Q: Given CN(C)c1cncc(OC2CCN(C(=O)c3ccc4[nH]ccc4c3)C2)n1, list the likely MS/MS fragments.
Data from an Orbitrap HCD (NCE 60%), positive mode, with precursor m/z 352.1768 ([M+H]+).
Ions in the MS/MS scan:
**High (> 30 %)** 144.044 [C9H6NO+]
**Mid (5–30 %)** 134.060 [C8H8NO+] / 144.055 [C8H6N3+]
